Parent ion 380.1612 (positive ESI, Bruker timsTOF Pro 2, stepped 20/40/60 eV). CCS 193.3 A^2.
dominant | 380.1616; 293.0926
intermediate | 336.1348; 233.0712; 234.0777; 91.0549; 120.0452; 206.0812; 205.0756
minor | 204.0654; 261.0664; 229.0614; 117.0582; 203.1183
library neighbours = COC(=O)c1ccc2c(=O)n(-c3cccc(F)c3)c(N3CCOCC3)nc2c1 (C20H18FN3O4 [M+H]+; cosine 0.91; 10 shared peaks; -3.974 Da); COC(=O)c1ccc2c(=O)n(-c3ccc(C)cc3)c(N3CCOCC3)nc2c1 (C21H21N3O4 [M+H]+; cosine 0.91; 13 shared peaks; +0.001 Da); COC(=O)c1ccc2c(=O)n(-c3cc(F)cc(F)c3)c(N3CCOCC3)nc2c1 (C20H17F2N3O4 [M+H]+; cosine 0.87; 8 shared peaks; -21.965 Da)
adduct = [M+H]+
formula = C21H21N3O4
neutral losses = C4H9NO (morpholine) to 293.0926
smiles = COC(=O)c1ccc2c(=O)n(-c3cccc(C)c3)c(N3CCOCC3)nc2c1
name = methyl 3-(3-methylphenyl)-2-(morpholin-4-yl)-4-oxo-3,4-dihydroquinazoline-7-carboxylate
